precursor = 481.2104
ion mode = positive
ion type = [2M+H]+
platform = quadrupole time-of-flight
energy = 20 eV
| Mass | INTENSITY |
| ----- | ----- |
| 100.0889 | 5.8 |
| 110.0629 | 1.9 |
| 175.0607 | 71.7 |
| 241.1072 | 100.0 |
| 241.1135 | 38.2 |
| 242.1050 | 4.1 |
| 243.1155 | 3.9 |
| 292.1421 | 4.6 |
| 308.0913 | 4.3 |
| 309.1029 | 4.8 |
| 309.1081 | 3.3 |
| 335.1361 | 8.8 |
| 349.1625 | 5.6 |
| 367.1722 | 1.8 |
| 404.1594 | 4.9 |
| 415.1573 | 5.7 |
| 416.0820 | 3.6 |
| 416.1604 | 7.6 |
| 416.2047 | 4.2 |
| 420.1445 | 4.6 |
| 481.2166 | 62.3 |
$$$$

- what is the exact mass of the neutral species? 240.1011
- Parent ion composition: C26H25N8O2+
- Top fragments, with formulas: 241.1072 C13H13N4O+, 175.0607 C8H7N4O+
- Can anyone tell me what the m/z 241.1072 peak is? C13H13N4O+
- Suggest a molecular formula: C13H12N4O
- How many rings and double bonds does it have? 10
- Best-matching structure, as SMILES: C1=CC2CC1CC2c1nc(-c2cnccn2)no1
